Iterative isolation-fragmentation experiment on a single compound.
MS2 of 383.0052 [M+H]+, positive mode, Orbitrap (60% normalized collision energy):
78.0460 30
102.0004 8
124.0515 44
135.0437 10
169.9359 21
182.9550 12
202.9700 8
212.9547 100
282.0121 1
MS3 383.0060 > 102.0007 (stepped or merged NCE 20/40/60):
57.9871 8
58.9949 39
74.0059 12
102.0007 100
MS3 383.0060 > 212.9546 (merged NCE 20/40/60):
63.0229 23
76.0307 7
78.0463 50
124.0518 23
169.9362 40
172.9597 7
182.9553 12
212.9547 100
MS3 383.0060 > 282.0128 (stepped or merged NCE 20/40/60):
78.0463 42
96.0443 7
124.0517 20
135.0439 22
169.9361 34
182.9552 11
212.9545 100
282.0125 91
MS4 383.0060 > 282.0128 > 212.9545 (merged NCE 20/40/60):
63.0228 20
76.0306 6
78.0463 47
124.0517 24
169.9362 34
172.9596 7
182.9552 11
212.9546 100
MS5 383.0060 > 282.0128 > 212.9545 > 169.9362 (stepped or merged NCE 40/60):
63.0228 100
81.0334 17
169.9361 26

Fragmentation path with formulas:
C15H16BrN2O3S+ -(C12H12BrNO2)-> C3H4NOS+
C15H16BrN2O3S+ -(C7H10N2OS)-> C8H6BrO2+
C15H16BrN2O3S+ -(C3H3NOS)-> C12H13BrNO2+ -(C4H7N)-> C8H6BrO2+ -(C2H3O)-> C6H3BrO+
formula	C15H15BrN2O3S
smiles	COc1ccc(Br)c(C(=O)N2CCC(Oc3nccs3)C2)c1
